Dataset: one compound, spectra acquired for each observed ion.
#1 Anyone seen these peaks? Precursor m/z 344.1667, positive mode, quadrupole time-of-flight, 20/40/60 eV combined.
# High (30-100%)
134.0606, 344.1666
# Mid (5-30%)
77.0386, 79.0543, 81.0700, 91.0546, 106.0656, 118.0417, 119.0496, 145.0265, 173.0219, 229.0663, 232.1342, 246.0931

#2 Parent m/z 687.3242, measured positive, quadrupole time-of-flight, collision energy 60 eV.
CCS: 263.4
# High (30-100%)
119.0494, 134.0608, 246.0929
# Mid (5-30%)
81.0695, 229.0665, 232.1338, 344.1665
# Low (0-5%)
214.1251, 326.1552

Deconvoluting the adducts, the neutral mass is 343.1594 from 344.1667 as [M+H]+; 343.1585 from 687.3242 as [2M+H]+.
{"formula": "C20H22FNO3", "fragments": "from the [2M+H]+ precursor, 246.0929 C14H13FNO2+, 232.1338 C14H18NO2+, 229.0665 C14H10FO2+, 119.0494 C8H7O+, 81.0695 C6H9+", "smiles": "O=C(NC1CCC(O)CC1)c1cccc(COc2cccc(F)c2)c1"}
